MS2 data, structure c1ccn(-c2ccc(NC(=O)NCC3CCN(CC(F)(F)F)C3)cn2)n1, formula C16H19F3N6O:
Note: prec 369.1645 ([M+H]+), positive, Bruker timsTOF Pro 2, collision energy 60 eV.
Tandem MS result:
[117.0581, 74]; [119.0250, 66]; [133.0411, 27]; [158.0483, 34]; [159.0580, 18]
[160.0513, 22]; [166.0849, 21]; [187.0622, 100]
